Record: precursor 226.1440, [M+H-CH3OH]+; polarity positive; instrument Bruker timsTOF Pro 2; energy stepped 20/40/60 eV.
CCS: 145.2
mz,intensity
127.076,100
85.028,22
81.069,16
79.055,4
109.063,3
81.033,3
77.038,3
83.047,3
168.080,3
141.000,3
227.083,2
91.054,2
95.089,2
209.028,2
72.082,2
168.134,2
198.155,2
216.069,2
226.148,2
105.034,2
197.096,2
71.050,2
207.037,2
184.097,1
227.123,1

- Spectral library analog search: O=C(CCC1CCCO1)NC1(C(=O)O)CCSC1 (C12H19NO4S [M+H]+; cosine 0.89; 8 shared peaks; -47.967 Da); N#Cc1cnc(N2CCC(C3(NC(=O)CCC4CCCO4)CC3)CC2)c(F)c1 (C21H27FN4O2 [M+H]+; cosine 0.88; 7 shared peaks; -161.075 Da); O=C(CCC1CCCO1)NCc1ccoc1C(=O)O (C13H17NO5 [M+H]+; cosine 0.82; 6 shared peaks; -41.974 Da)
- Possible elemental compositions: C13H23NO4 (+0.9 ppm), C14H19N5 (-4.3 ppm), C14H24FNS (+6.2 ppm), C11H20FN5O (-8.8 ppm)
- What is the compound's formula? C13H23NO4
- What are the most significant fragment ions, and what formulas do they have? 127.076 C7H11O2+; 85.028 C4H5O2+; 81.069 C6H9+
- Compute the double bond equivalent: 3
- Structure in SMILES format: COC(=O)CN(C(=O)CCC1CCCO1)C(C)C
